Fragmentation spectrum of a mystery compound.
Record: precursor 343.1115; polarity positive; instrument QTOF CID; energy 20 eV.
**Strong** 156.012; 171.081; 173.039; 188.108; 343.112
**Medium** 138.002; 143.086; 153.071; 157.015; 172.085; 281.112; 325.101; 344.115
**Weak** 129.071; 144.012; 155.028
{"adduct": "[M+H]+", "formula": "C18H18N2O3S", "smiles": "c1ccc2c(c1)CCC21CC1C(=O)NCCc1nc(C(=O)O)cs1"}
